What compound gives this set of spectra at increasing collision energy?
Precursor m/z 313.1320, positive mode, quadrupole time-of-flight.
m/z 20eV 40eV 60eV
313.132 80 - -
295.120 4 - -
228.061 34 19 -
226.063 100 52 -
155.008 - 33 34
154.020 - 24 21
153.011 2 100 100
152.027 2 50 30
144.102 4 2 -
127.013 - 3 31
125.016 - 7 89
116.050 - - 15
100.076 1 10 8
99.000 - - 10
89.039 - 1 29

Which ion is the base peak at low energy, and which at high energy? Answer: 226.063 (C11H13ClNO2+) and 153.011 (C8H6ClO+), respectively.
- Adduct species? [M+H]+
- Major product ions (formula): 226.063 C11H13ClNO2+, 153.011 C8H6ClO+, 152.027 C8H7ClN+, 125.016 C7H6Cl+, 116.050 C8H6N+, 89.039 C7H5+
- Which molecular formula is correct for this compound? C15H21ClN2O3
- Top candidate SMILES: Cc1ccc(C(=O)NC(CO)CN2CCOCC2)c(Cl)c1
